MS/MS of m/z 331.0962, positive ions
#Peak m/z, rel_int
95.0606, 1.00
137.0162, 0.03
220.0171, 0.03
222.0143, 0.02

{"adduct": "[M+H]+", "neutral_mass": "330.0884", "formula": "C16H15ClN4O2", "smiles": "Cn1cc(CNC(=O)Cc2coc(-c3ccc(Cl)cc3)n2)cn1", "instrument": "Bruker timsTOF Pro 2", "collision_energy": "40 eV", "ccs": "184.4"}
